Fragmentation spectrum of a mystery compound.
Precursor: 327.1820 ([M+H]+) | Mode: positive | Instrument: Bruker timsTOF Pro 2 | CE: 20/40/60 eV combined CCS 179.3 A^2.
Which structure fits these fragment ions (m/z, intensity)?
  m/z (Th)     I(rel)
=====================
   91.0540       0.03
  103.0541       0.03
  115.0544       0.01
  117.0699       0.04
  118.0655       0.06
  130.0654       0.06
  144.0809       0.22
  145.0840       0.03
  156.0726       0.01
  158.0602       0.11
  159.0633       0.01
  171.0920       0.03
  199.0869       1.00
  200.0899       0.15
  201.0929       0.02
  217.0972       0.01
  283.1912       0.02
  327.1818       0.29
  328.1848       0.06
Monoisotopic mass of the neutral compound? 326.1743
Identify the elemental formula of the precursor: C18H23N4O2+
What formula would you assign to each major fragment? 199.0869 C12H11N2O+
Formula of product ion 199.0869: C12H11N2O+
Which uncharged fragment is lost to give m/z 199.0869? C6H12N2O
Molecular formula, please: C18H22N4O2
What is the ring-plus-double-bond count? 10
Functional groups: amide; lactam; benzene ring; piperazine; imidazole
Structure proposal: c1cc(C)cc(-c2nc(C(=O)N3CC(=O)N(C)C(C)C3)c(C)[nH]2)c1
